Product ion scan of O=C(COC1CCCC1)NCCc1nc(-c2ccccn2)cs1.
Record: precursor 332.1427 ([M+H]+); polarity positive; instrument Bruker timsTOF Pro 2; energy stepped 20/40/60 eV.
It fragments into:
+ <5%:
92.050 / 206.075 / 216.060
++ 5-30%:
177.049 / 264.081
+++ >30%:
136.022 / 189.049 / 332.143
